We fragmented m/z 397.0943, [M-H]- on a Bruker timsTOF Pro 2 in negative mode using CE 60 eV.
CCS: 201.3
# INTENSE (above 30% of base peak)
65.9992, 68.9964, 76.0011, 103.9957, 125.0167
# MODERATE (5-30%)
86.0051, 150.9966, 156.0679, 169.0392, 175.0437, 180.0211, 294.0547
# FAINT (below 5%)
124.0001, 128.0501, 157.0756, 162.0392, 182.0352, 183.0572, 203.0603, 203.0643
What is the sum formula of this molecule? C19H18ClF3N2O2. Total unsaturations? 10. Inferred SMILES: C(F)(F)(F)CNC(=O)c1ccc(CN(C)C(=O)Cc2ccc(Cl)cc2)cc1. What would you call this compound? 4-{[2-(4-chlorophenyl)-N-methylacetamido]methyl}-N-(2,2,2-trifluoroethyl)benzamide.
